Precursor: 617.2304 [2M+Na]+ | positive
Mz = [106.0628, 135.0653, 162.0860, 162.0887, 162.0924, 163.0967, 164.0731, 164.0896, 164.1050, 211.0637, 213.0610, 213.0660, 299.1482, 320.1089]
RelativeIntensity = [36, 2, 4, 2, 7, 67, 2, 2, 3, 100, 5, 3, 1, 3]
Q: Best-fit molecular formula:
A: C15H20FNO2S
Q: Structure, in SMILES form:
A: CC(C(=O)NC1CCCC1)S(=O)Cc1ccc(F)cc1
Q: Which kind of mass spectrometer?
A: Bruker timsTOF Pro 2
Q: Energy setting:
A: 60 eV
Q: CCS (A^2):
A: 251.3
